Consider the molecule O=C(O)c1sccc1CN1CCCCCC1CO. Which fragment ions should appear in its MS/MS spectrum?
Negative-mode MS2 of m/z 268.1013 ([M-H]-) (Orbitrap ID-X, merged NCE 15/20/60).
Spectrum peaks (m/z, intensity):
strong (>30%): 224.1109 [C12H18NOS-]
medium (5-30%): 268.1007 [C13H18NO3S-] 111.0150 [C5H5NS-] 206.1003 [C12H16NS-] 82.9961 [C4H3S-] 194.1003 [C11H16NS-]
weak (<5%): 81.0705 [C6H9-] 112.0222 [C5H6NS-] 123.0151 [C6H5NS-]
